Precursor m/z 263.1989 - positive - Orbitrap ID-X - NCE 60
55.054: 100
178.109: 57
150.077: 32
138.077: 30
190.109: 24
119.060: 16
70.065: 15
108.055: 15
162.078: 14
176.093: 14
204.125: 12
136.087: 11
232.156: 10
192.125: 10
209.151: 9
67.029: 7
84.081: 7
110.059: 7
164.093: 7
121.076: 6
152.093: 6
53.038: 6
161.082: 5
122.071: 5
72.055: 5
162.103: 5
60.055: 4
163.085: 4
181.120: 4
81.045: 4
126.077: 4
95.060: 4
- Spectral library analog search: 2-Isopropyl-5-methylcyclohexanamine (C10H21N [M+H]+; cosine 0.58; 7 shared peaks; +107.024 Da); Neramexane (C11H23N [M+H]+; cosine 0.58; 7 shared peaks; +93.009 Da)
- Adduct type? [M+H]+
- Top-ranked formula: C13H22N6
- Top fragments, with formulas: 190.109 C9H12N5+, 178.109 C8H12N5+, 150.077 C6H8N5+, 138.077 C5H8N5+, 55.054 C4H7+
- Structure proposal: CNC1CCN(c2cc(NCC3CC3)nc(N)n2)C1
- Name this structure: Adriforant
